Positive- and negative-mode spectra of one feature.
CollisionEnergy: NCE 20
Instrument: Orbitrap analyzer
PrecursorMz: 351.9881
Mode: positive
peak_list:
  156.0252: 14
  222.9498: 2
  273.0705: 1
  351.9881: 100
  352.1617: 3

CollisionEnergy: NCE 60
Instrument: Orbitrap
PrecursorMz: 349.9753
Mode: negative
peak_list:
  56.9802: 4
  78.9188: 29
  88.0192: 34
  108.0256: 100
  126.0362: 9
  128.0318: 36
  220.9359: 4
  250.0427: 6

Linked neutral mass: 350.9808 from 351.9881 as [M+H]+; 350.9826 from 349.9753 as [M-H]-
Which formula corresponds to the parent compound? C14H8BrF2N3O
Identify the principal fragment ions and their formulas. from the [M-H]- precursor, 250.0427 C14H5FN3O-, 128.0318 C6H4F2N-, 108.0256 C6H3FN-, 88.0192 C6H2N-, 78.9188 Br-
Tentative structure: Nc1ccc(F)c(C(=O)c2c[nH]c3ncc(Br)cc23)c1F
